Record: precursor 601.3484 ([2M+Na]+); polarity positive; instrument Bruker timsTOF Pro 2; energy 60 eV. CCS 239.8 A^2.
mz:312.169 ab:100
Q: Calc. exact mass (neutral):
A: 289.1790
Q: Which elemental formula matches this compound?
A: C16H23N3O2
Q: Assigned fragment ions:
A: 312.169 C16H23N3NaO2+
